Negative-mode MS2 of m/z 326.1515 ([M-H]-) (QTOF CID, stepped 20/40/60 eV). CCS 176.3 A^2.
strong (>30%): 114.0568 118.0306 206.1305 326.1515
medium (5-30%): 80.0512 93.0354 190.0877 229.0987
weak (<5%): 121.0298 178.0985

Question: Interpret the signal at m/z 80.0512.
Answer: C5H6N-
Question: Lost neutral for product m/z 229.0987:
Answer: C5H7NO
Question: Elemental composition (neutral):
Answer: C18H21N3O3
Question: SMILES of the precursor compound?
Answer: Cn1cccc1CNC(=O)C1CCCN1C(=O)c1ccccc1O
